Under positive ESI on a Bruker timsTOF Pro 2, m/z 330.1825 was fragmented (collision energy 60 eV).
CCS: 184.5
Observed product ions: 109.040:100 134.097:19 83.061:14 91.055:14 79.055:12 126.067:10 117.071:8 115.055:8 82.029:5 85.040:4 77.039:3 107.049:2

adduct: [M+H]+
formula: C18H23N3O3
smiles: c1ccc(C(CC)(NC(=O)c2cnn(C(C)C)c2C)C(=O)O)cc1
